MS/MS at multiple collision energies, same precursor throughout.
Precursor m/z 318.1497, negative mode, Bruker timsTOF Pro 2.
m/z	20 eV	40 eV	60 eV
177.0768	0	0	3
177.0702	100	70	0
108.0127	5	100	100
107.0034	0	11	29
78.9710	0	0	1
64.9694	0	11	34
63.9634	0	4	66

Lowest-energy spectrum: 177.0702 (C6H13N2O2S-) on top. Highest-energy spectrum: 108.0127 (C2H6NO2S-) on top.
Question: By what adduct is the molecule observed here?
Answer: [M-H]-
Question: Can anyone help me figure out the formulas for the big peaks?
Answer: 177.0702 C6H13N2O2S-, 108.0127 C2H6NO2S-, 107.0034 C2H5NO2S-, 64.9694 HO2S-, 63.9634 O2S-
Question: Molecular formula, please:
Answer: C13H25N3O4S
Question: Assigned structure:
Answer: CCNS(=O)(=O)C1CCN(C(=O)NCCC2CCOC2)C1
